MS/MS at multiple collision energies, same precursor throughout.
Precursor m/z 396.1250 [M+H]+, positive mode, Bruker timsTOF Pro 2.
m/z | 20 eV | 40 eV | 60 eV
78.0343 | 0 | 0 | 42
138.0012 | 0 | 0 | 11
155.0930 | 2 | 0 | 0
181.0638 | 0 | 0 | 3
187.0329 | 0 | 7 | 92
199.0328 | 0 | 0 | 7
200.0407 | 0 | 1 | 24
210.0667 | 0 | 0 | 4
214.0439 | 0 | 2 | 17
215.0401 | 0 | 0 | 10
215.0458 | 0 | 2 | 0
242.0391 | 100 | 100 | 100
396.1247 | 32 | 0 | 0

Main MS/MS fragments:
242.0391 C12H8N3OS+, 214.0439 C11H8N3S+, 200.0407 C11H8N2S+
Q: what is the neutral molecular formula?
C18H17N7O2S
Can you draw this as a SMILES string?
O=C(Nc1c(-c2cccs2)nc2ccccn12)NC1COCC1n1ccnn1
